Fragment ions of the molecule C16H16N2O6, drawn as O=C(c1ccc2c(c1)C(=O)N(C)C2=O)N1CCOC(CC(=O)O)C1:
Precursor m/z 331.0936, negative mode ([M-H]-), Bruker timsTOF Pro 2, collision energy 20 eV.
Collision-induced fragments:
+++, > 30 % | 204.0295; 331.0947 [C16H15N2O6-]
++, 5–30 % | 160.0398 [C9H6NO2-]; 247.0729 [C12H11N2O4-]; 287.1047 [C15H15N2O4-]
+, ≤ 5 % | 229.0978 [C13H13N2O2-]; 257.0931 [C14H13N2O3-]; 259.1092 [C14H15N2O3-]
